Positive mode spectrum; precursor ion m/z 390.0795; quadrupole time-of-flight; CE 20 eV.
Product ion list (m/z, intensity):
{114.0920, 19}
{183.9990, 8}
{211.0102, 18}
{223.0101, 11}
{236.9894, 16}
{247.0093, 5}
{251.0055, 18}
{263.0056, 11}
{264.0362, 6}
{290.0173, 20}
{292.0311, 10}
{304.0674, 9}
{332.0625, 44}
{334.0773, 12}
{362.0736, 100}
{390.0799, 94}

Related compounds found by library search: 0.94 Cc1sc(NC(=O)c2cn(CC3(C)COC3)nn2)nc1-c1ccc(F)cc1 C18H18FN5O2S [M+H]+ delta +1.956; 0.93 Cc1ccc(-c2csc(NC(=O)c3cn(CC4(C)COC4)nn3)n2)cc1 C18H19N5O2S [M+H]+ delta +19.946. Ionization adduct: [M+H]+. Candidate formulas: C17H16ClN5O2S (+2.3 ppm), C9H12ClF4N9O2 (-4.2 ppm), C18H14F2N3O3P (-4.8 ppm), C11H16F4N5O2PS (+6.1 ppm); 169 CHNOPSFCl formulas within 10 ppm. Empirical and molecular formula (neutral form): C17H16ClN5O2S. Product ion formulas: 236.9894 C10H6ClN2OS+, 211.0102 C9H8ClN2S+. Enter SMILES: CC1(Cn2cc(C(=O)Nc3nc(-c4ccccc4Cl)cs3)nn2)COC1.
